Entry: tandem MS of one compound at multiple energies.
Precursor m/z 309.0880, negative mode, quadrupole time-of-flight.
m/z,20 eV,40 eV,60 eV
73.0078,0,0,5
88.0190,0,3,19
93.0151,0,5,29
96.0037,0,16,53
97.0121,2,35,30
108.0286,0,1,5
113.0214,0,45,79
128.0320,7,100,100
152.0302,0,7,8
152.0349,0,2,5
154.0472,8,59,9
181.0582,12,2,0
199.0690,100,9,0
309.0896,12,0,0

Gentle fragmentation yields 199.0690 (C9H9F2N2O-) as the main ion, while stronger fragmentation makes 128.0320 (C6H4F2N-) the main ion.
Adduct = [M-H]-
Fragments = 199.0690 C9H9F2N2O-; 181.0582 C9H7F2N2-; 154.0472 C8H6F2N-; 128.0320 C6H4F2N-; 113.0214 C6H3F2-; 97.0121 C5H5S-; 96.0037 C5H4S-; 93.0151 C6H2F-
Formula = C15H16F2N2OS
Smiles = CC(Nc1ccc(F)c(F)c1)C(=O)NCCc1cccs1
